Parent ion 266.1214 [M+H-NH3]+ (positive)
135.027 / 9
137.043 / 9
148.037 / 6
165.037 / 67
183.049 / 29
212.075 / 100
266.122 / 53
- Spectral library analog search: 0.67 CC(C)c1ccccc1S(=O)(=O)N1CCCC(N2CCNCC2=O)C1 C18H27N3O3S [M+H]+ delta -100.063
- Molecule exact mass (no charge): 282.1402
- MolecularFormula: C14H22N2O2S
- What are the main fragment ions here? 212.075 C10H14NO2S+, 183.049 C9H11O2S+, 165.037 C9H9OS+
- Structural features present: primary amine, sulfonamide, benzene ring, pyrrolidine
- Propose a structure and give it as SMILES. CC(C)c1ccccc1S(=O)(=O)N1CCCC1CN
- MS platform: Bruker timsTOF Pro 2
- Energy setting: 20 eV
- Collision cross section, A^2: 155.1
